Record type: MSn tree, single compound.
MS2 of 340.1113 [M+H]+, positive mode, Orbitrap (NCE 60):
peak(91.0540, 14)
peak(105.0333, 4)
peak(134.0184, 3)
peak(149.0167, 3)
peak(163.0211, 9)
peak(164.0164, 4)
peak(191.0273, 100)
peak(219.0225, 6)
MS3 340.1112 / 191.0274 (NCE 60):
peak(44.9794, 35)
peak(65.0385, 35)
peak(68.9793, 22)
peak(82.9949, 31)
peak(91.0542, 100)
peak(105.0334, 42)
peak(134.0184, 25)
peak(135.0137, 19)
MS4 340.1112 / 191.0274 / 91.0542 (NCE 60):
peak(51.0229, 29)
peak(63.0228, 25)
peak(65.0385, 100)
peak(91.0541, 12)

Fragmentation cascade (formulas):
C18H18N3O2S+, minus C9H11NO gives C9H7N2OS+, minus C2N2OS gives C7H7+
Neutral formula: C18H17N3O2S. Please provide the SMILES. Cc1cc(C)cc(NC(=O)CSc2ccc(-c3ccco3)nn2)c1.
